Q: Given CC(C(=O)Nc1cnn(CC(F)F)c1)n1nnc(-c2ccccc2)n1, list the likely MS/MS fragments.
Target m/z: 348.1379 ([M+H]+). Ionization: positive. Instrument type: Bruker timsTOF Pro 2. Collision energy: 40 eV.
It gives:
m/z 174.0483 (I 100)
m/z 154.0418 (I 16)
m/z 111.0360 (I 15)
m/z 104.0501 (I 15)
m/z 234.0847 (I 10)
m/z 199.0986 (I 9)
m/z 118.0473 (I 8)
m/z 127.0305 (I 6)
CCS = 190.1
